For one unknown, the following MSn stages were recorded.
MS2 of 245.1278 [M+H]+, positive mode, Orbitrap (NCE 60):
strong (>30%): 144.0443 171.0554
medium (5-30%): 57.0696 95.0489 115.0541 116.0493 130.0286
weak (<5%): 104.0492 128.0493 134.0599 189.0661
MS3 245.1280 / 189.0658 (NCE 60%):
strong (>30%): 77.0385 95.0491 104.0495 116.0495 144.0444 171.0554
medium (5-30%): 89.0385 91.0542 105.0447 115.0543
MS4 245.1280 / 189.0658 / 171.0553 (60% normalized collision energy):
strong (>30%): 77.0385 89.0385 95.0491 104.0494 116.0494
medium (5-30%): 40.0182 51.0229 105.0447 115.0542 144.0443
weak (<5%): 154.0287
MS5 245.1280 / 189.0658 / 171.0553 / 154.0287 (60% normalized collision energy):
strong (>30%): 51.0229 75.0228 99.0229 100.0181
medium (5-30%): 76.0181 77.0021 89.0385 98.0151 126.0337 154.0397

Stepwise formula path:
C14H17N2O2+, minus C4H8 gives C10H9N2O2+, minus H2O gives C10H7N2O+, minus H3N gives C10H4NO+
1. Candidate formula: C14H16N2O2
2. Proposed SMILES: CC(C)(C)n1ncc(C(=O)O)c1-c1ccccc1
